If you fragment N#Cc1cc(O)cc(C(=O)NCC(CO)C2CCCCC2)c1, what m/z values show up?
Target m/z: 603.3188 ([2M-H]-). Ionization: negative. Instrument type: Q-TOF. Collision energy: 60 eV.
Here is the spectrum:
<moz>118.029 301.157</moz>
<y>15 100</y>
CCS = 237.9
